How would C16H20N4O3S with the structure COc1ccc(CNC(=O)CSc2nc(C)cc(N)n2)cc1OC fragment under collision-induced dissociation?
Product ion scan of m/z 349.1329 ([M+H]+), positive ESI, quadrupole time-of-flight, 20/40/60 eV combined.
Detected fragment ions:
strong (>30%): 151.0761 182.0392
medium (5-30%): 154.0441 107.0496 95.0606 135.0447
weak (<5%): 91.0545 349.1339 106.0414 90.0466 136.0516 184.0353
CCS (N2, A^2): 184.7
